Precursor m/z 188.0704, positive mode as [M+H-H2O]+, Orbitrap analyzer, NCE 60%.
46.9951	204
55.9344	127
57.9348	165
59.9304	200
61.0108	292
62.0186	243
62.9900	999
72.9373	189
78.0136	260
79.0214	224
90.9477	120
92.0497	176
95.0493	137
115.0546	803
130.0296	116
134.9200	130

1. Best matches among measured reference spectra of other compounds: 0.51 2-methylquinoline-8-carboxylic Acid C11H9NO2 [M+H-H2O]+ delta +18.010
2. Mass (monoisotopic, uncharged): 205.0739
3. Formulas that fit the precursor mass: C9H13F2NS (+0.1 ppm), C11H11NO3 (-1.0 ppm), C6H12ClN5O (+3.2 ppm), C5H12N5O2P (+4.0 ppm)
4. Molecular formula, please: C11H11NO3
5. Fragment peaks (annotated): 92.0497 C6H6N+
6. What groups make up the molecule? carboxylic acid, amide, benzene ring
7. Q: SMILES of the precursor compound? O=C(O)C1(C(=O)Nc2ccccc2)CC1
